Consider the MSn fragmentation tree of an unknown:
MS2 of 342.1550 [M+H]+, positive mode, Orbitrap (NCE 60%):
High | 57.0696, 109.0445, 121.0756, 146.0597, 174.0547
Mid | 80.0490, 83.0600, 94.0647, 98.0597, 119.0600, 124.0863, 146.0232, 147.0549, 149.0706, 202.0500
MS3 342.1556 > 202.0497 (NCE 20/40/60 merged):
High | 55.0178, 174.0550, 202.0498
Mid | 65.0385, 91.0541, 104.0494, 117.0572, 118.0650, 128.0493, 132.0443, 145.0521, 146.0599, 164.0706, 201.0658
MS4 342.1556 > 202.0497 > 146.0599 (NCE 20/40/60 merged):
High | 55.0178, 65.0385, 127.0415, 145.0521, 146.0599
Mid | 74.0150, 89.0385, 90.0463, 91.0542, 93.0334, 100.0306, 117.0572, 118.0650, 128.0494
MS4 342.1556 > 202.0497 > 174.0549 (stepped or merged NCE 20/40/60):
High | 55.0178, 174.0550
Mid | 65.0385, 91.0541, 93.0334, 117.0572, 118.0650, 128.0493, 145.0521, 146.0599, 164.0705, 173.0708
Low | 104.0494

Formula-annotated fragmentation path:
C17H20N5O3+ -(C6H12N4)-> C11H8NO3+ -(C2O2)-> C9H8NO+
C17H20N5O3+ -(C6H12N4)-> C11H8NO3+ -(CO)-> C10H8NO2+
FORMULA	C17H19N5O3
SMILES	CN1C(=O)CC(C(=O)Nc2cccc(C(N)=O)c2)C1c1ccnn1C
